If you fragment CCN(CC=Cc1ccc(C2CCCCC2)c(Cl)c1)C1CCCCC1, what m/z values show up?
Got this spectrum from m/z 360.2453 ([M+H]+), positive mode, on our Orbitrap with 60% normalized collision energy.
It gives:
44.049 : 2 (C2H6N+); 55.054 : 100 (C4H7+); 83.085 : 54 (C6H11+); 115.054 : 10 (C9H7+); 116.062 : 12 (C9H8+); 151.031 : 65 (C9H8Cl+)
